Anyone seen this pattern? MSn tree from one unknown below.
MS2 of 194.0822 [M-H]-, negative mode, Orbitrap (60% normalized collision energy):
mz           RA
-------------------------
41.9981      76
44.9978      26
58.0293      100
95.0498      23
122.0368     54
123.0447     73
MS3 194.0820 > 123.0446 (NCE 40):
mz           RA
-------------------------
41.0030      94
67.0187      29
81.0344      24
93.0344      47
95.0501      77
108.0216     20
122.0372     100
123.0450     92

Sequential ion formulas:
C10H12NO3- -(C3H5NO)-> C7H7O2-
{"formula": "C10H13NO3", "class": "Phenols / Benzenediols", "smiles": "CC(=O)NCCc1ccc(O)c(O)c1", "name": "N-Acetyldopamine"}
